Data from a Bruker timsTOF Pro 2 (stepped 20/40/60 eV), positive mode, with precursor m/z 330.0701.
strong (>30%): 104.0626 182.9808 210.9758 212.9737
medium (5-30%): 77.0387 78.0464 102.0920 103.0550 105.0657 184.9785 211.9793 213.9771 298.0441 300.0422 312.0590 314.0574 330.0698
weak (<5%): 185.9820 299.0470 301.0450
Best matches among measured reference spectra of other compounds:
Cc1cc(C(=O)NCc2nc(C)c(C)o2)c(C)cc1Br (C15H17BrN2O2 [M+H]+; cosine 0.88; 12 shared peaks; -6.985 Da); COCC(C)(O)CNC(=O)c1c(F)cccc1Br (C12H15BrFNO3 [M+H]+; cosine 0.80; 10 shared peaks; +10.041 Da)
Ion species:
[M+H]+
Give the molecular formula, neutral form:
C14H20BrNO3
Identify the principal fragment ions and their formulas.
210.9758 C9H8BrO+; 182.9808 C8H8Br+; 104.0626 C8H8+
Write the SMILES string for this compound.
COCC(O)CN(C)C(=O)c1cc(C)cc(C)c1Br
